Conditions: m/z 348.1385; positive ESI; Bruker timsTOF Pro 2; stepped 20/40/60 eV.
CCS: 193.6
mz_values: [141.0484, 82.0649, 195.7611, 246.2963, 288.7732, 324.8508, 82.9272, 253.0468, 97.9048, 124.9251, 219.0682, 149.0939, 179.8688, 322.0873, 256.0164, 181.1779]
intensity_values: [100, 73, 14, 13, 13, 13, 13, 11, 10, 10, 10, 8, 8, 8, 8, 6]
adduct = [M+H]+
formula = C17H21N3O3S
rdbe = 9
smiles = CC(NC(=O)c1cccn1C)c1ccc(N2CCCS2(=O)=O)cc1
